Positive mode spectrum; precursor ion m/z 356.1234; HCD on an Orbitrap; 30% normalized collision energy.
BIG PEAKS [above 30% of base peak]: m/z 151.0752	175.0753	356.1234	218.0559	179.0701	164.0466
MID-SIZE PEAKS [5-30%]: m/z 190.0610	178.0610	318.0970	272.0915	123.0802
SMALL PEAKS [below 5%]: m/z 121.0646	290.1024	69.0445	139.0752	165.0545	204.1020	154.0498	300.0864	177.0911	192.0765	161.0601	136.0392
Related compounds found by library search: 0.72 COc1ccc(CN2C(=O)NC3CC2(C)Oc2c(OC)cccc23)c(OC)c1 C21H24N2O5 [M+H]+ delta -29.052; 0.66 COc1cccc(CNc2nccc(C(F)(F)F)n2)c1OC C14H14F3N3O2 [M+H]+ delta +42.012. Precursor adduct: [M+H]+. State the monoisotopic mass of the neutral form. 355.1168. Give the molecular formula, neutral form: C18H17N3O5. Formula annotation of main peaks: 272.0915 C15H14NO4+; 218.0559 C10H8N3O3+; 190.0610 C9H8N3O2+; 179.0701 C10H11O3+; 178.0610 C8H8N3O2+; 151.0752 C9H11O2+; 123.0802 C8H11O+; 121.0646 C8H9O+. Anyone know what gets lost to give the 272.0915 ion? C3H4N2O. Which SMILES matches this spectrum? COc1ccc(OC)c(C(=O)Cn2cccc(-c3nc(C)no3)c2=O)c1.
